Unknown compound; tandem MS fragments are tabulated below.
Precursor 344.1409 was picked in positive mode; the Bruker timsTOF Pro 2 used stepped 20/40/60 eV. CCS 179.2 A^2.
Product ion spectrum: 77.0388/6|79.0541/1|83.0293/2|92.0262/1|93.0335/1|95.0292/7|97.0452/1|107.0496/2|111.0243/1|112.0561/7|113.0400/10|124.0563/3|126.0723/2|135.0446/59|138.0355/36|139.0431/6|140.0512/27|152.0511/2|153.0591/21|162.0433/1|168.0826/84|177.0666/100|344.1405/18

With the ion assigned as [M+H]+, the free molecule has mass 344.1409 - 1.0073 = 343.1336.
formula_candidates=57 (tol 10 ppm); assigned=C18H18FN3O3; error=+1.2 ppm; rdbe=11
Proposed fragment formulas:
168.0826 C9H11FNO+, loss of C9H8N2O2
153.0591 C8H8FNO+, loss of C10H11N2O2
140.0512 C7H7FNO+, loss of C11H12N2O2
138.0355 C7H5FNO+, loss of C11H14N2O2
113.0400 C6H6FO+, loss of C12H13N3O2
112.0561 C6H7FN+, loss of C12H12N2O3
95.0292 C6H4F+, loss of C12H15N3O3
Fragment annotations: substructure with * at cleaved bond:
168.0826 *CNc1ccc(F)cc1OCC
153.0591 *Nc1ccc(F)cc1OCC
113.0400 *Oc1cc(F)ccc1*
112.0561 *Nc1ccc(F)cc1*
The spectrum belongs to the C18H18FN3O3 compound O(CC)c1cc(F)ccc1NCc1nnc(-c2ccccc2OC)o1.
